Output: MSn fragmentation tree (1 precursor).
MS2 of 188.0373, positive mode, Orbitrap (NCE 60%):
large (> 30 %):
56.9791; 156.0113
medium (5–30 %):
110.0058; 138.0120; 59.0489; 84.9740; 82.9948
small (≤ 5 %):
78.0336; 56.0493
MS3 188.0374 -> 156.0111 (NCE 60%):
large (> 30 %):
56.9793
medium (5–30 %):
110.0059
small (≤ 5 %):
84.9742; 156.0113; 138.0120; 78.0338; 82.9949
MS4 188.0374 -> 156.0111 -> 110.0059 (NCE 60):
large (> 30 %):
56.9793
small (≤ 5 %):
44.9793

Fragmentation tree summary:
C7H10NO3S+ -(CH4O)-> C6H6NO2S+ -(CH2O2)-> C5H4NS+
Adduct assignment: [M+H]+. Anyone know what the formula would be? C7H9NO3S. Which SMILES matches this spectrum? COC(C)c1nc(C(=O)O)cs1.
